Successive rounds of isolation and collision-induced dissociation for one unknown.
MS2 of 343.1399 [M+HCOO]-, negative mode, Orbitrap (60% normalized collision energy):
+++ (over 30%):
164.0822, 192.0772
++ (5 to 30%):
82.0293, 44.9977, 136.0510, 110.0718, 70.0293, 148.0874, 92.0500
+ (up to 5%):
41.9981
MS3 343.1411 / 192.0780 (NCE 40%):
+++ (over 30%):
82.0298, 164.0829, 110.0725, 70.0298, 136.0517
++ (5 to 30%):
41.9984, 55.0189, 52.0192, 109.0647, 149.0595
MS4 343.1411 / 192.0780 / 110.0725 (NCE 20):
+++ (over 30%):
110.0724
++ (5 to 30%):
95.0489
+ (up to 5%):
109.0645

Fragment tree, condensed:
C17H19N4O4-, minus C8H9NO2 gives C9H10N3O2-, minus C4H2O2 gives C5H8N3-
Q: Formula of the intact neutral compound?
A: C16H18N4O2
Q: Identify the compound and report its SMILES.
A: Cc1n[nH]c(C)c1NC(=O)C1CC(=O)N(c2ccccc2)C1
